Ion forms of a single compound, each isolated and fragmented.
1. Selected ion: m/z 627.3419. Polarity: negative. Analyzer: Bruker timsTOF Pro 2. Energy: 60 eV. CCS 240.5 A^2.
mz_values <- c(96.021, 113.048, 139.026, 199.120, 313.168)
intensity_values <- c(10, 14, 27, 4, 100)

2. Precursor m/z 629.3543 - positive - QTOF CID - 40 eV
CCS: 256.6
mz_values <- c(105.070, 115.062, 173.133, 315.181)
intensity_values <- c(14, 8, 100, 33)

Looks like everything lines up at 314.1746 from 627.3419 as [2M-H]-; 314.1735 from 629.3543 as [2M+H]+ neutral.
Molecular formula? C17H22N4O2. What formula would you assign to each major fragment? from the [2M+H]+ precursor, 315.181 C17H23N4O2+; 173.133 C13H17+; 115.062 C3H7N4O+; 105.070 C8H9+. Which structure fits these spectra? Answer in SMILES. Cc1ccccc1C1(C(=O)NCc2n[nH]c(=O)[nH]2)CCCCC1.
